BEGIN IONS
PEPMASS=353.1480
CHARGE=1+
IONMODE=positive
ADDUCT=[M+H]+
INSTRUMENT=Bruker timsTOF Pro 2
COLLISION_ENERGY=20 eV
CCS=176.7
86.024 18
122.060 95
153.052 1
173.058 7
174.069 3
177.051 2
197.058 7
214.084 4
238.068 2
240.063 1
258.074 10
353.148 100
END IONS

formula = C18H19F3N2O2
smiles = Cc1ccc(C(=O)N2CC(O)CC2c2cccc(C(F)(F)F)c2)n1C
